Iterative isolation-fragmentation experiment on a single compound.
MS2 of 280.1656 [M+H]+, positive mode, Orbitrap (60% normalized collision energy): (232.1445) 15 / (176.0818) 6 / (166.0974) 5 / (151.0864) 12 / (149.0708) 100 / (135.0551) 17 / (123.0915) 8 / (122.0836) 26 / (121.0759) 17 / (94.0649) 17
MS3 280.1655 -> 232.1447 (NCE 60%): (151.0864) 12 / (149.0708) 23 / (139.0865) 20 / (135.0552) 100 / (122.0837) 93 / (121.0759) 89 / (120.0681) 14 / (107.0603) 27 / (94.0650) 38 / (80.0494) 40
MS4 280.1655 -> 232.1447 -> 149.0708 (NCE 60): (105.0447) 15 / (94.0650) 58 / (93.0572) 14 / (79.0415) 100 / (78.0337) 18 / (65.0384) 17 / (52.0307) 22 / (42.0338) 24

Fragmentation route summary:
C14H22N3O3+ -(CH4O2)-> C13H18N3O+ -(C5H9N)-> C8H9N2O+
- What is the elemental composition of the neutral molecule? C14H21N3O3
- Structure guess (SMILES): n1cc(C(=O)NCC2(O)CCOCC2)ccc1N(C)C
